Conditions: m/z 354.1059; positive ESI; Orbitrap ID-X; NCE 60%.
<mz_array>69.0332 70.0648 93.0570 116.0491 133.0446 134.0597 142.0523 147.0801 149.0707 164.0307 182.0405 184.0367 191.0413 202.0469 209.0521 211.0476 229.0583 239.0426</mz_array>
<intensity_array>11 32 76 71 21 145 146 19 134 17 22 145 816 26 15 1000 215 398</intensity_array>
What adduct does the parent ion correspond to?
[M+H]+
Formula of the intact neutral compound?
C16H14F3N3O3
Structural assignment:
c1ccc(-n2ccc(C(F)(F)F)n2)cc1C(=O)N1CCC(C(=O)O)C1
